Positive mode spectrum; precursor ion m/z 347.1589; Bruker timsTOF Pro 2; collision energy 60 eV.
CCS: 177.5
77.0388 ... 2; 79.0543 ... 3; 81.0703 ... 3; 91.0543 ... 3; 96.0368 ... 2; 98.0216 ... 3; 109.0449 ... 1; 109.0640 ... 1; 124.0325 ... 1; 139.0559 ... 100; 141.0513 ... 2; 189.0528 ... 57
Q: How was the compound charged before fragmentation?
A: [M+H]+
Q: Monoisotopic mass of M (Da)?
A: 346.1504
Q: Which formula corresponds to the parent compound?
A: C16H21F3N2O3
Q: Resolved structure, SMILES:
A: COc1ccc(C(NC(=O)NCCC2(O)CCC2)C(F)(F)F)cc1
